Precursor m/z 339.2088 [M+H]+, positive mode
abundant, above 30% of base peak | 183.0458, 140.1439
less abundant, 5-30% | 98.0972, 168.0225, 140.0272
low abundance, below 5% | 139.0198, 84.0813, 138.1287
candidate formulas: C18H27FN2O3 (+2.8 ppm), C15H32Cl2N4 (+3.3 ppm), C13H28ClFN6O (+5.3 ppm), C13H25F3N6O (-7.9 ppm), C16H35O3PS (-8.7 ppm); 30 CHNOPSFCl formulas within 10 ppm
formula: C18H27FN2O3
name: N-(1-butylpiperidin-4-yl)-6-fluoro-2,3-dimethoxybenzamide
smiles: CCCCN1CCC(NC(=O)c2c(F)ccc(OC)c2OC)CC1
instrument: Bruker timsTOF Pro 2
collision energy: 40 eV
ccs: 180.0
